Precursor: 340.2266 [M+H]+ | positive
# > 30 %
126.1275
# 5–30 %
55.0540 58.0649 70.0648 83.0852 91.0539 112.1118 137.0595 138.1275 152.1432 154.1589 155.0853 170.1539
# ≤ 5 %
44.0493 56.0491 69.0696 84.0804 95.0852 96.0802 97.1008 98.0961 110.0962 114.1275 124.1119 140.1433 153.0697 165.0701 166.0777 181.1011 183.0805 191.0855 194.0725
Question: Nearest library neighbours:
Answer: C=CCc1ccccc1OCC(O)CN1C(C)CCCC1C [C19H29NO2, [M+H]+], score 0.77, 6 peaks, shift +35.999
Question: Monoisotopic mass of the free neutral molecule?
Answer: 339.2198
Question: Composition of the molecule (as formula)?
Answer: C22H29NO2
Question: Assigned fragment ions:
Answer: 154.1589 C10H20N+, 152.1432 C10H18N+, 138.1275 C9H16N+, 137.0595 C8H9O2+, 126.1275 C8H16N+, 112.1118 C7H14N+, 83.0852 C6H11+, 55.0540 C4H7+
Question: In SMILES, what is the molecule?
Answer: CC1CC(C)CN(CC(O)COc2ccc(-c3ccccc3)cc2)C1
Question: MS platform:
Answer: Orbitrap ID-X
Question: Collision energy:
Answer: NCE 60
